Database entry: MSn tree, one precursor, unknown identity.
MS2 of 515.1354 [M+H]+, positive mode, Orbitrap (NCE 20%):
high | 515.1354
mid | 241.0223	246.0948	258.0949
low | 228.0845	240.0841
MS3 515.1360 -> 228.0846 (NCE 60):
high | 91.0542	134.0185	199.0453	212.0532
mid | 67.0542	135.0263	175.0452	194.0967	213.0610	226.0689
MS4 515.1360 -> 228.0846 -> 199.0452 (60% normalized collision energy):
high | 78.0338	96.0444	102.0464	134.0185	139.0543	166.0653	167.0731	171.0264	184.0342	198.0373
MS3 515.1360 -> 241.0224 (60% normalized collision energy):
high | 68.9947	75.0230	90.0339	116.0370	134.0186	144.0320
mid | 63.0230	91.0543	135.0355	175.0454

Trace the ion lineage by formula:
C25H22F3N4O3S+ -(C15H18N2OS)-> C10H4F3N2O2+
Question: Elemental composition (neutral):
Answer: C25H21F3N4O3S
Question: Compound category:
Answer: Organoheterocyclic compounds > Azoles > Oxadiazoles
Question: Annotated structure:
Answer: O=C(NCC1(c2nc(-c3ccccc3)cs2)CCOCC1)c1cccc(-c2noc(C(F)(F)F)n2)c1
